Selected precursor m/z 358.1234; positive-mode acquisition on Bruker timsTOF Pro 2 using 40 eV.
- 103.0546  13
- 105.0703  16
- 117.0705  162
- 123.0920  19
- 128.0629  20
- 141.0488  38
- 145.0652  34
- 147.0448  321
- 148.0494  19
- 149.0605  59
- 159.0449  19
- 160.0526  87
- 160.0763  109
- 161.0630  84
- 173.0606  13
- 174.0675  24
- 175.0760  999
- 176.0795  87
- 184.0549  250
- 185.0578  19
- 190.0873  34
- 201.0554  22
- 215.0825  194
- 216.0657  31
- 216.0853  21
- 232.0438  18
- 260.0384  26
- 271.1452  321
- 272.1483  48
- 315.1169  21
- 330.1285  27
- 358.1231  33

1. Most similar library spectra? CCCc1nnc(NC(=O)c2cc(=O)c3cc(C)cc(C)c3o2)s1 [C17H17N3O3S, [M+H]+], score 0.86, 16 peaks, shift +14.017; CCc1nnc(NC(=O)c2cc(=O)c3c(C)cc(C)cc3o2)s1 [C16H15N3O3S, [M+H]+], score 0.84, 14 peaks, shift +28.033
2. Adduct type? [M+H]+
3. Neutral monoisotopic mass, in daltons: 357.1147
4. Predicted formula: C18H19N3O3S
5. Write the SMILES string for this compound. CCc1ccc2oc(C(=O)Nc3nnc(CC(C)C)s3)cc(=O)c2c1
